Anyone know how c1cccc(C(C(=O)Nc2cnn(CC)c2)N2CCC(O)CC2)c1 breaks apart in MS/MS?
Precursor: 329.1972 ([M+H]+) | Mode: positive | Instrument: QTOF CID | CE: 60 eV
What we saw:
Tall (>30%): 91.0548 [C7H7+]; 94.0407 [C4H4N3+]; 172.0885 [C10H10N3+]; 122.0723 [C6H8N3+]; 200.1195 [C12H14N3+] | Medium (5-30%): 118.0661 [C8H8N+]; 190.1240 [C12H16NO+]; 130.0662 [C9H8N+]; 145.0772 [C9H9N2+]; 170.0731 [C10H8N3+]; 116.0512 [C8H6N+]; 157.0776 [C10H9N2+]
Collision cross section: 186.6
